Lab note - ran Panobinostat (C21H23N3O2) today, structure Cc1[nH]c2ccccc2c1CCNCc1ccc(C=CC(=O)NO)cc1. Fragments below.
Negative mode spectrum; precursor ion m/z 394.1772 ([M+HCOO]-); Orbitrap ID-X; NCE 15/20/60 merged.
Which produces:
Dominant, above 30% of base peak | 348.170 [C21H22N3O2-]
Intermediate, 5-30% | 57.993 [CNO2-]
Minor, below 5% | 130.065, 41.998 [CNO-]
